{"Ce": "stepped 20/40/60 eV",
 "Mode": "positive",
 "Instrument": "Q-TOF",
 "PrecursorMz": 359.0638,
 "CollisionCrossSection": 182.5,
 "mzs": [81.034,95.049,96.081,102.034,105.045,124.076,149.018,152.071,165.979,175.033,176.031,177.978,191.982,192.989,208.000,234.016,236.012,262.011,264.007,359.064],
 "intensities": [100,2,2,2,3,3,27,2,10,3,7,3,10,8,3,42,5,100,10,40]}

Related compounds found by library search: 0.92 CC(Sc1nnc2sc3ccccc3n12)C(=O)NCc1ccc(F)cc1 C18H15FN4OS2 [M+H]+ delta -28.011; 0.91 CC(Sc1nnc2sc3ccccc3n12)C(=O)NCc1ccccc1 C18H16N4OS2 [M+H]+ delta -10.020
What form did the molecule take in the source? [M+H]+
Monoisotopic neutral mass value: 358.0558
Formula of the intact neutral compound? C16H14N4O2S2
Groups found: amide, thioether, benzene ring, furan, thiazole
Which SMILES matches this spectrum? CC(Sc1nnc2sc3ccccc3n12)C(=O)NCc1ccco1
